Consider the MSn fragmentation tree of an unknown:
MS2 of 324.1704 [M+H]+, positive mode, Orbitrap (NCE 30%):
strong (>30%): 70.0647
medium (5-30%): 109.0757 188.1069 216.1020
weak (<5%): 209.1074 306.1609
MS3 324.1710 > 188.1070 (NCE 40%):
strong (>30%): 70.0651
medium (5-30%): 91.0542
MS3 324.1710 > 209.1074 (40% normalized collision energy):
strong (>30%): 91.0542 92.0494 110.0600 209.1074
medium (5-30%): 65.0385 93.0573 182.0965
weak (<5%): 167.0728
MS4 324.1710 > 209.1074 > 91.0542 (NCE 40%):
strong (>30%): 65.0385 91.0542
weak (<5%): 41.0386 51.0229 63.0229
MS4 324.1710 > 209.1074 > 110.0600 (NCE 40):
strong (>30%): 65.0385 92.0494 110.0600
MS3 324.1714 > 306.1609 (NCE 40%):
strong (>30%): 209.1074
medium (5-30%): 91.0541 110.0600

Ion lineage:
C19H22N3O2+ -(C7H8N2O)-> C12H14NO+
C19H22N3O2+ -(H2O)-> C19H20N3O+
Anyone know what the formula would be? C19H21N3O2
Propose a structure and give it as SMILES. Cc1cccc(NC(=O)C2CCCN2C(=O)Cc2ccccc2)n1
Substance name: N-(6-methylpyridin-2-yl)-1-(2-phenylacetyl)pyrrolidine-2-carboxamide
